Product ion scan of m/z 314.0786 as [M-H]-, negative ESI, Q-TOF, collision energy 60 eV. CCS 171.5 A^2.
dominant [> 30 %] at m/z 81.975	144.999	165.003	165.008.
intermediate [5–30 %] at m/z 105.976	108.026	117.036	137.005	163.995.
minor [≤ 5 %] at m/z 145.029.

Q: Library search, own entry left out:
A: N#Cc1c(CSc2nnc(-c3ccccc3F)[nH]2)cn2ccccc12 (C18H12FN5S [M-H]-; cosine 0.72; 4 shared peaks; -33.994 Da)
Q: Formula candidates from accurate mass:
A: C11H20F2NO3PS (-3.4 ppm), C16H14FN3OS (+5.4 ppm), C15H13F4NO2 (-7.5 ppm); 52 CHNOPSFCl formulas within 10 ppm
Q: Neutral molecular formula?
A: C16H14FN3OS
Q: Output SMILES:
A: COc1cccc(CSc2nnc(-c3ccccc3F)[nH]2)c1
